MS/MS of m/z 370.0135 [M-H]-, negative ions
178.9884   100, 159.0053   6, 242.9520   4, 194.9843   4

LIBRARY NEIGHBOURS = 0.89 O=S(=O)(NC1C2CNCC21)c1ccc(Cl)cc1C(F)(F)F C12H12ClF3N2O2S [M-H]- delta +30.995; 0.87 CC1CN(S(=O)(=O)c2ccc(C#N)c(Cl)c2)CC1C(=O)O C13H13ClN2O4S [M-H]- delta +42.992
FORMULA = C13H13ClF3NO4S
FRAGMENTS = 242.9520 C9H4ClO4S-; 178.9884 C7H3ClF3-
SMILES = O=C(O)C1CCCCN1S(=O)(=O)c1cc(Cl)cc(C(F)(F)F)c1
NAME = 1-[3-chloro-5-(trifluoromethyl)benzenesulfonyl]piperidine-2-carboxylic acid
INSTRUMENT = Bruker timsTOF Pro 2
COLLISION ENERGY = 60 eV
CCS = 172.8
